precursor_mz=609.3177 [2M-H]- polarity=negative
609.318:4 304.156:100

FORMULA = C17H23NO4
PRECURSOR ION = C34H45N2O8-
INSTRUMENT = Bruker timsTOF Pro 2
COLLISION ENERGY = 20 eV
CCS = 242.6
